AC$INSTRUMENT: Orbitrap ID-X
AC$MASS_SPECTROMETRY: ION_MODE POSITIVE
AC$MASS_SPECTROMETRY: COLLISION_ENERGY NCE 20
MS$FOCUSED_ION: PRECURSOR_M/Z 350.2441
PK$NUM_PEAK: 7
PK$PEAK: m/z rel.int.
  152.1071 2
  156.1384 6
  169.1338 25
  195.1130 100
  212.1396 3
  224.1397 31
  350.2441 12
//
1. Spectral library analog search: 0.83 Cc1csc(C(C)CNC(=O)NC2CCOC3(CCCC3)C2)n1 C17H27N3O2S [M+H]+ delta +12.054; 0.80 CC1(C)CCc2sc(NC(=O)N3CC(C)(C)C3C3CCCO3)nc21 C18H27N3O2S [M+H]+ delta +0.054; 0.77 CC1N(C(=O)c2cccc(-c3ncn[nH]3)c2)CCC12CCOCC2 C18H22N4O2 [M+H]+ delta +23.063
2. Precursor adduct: [M+H]+
3. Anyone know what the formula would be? C19H31N3O3
4. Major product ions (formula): 224.1397 C11H18N3O2+, 212.1396 C10H18N3O2+, 195.1130 C10H15N2O2+, 169.1338 C9H17N2O+, 156.1384 C9H18NO+
5. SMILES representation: N1(C(=O)C2CC2)CCC(NC(=O)NCC(C)(C)C2=CCOCC2)CC1
